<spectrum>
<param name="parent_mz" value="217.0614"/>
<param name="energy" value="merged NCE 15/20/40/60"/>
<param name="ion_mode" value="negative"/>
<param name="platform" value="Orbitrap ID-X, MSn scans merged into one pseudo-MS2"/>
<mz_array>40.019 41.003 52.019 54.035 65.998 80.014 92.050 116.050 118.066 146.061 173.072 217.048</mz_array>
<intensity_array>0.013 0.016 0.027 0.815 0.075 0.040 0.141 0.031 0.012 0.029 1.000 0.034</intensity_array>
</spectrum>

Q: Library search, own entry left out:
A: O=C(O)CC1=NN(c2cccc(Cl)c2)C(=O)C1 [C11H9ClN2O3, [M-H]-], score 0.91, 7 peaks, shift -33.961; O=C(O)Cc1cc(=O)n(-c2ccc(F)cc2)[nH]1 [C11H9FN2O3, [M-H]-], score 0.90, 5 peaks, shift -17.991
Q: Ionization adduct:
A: [M-H]-
Q: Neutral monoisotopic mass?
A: 218.0691
Q: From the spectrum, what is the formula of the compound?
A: C11H10N2O3
Q: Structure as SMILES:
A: O=C(O)CC1=NN(c2ccccc2)C(=O)C1
